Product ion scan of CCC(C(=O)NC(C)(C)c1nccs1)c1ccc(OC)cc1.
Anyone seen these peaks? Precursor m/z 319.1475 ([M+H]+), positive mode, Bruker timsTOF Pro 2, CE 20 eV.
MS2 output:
+++ (over 30%): m/z 126.0378 [C6H8NS+],149.0963 [C10H13O+]
++ (5 to 30%): m/z 194.1179 [C11H16NO2+],319.1480 [C17H23N2O2S+]
+ (up to 5%): m/z 121.0652 [C8H9O+],143.0641 [C6H11N2S+]
